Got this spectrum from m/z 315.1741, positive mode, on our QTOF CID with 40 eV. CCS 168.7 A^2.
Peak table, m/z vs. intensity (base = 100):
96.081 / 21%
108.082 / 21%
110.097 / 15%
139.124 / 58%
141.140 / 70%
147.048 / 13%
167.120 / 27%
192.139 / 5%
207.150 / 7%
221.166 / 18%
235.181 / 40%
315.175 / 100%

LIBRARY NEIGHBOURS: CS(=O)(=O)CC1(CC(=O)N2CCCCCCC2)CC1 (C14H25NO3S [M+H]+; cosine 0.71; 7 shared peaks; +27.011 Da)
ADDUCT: [M+H]+
FORMULA: C15H26N2O3S
FRAGMENTS: 235.181 C14H23N2O+, 141.140 C8H17N2+, 139.124 C8H15N2+, 108.082 C7H10N+, 96.081 C6H10N+
SMILES: CN1CC2CN(C(=O)CC3(CS(C)(=O)=O)CC3)CC2(C)C1
